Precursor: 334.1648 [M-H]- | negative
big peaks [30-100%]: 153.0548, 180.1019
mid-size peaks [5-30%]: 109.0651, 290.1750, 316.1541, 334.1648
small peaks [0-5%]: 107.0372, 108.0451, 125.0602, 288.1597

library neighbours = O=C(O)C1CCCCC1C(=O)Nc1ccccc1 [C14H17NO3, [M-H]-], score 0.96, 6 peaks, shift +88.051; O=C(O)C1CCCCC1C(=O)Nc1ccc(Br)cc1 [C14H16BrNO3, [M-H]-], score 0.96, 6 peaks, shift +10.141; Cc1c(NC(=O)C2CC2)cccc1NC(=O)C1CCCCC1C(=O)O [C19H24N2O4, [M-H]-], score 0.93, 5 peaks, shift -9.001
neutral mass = 335.1733
candidate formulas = C13H25F4NO4 (+0.3 ppm), C19H26FNOS (+0.5 ppm), C18H25NO5 (-3.6 ppm), C14H21N7O3 (+4.4 ppm); 13 CHNOPSFCl formulas within 5 ppm
formula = C18H25NO5
precursor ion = C18H24NO5-
neutral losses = H2O (water) to 316.1541, CO2 (carbon dioxide) to 290.1750
rdbe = 7
smiles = CCOCCOc1cccc(NC(=O)C2CCCCC2C(=O)O)c1
instrument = Orbitrap ID-X
collision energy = 30% (normalized)
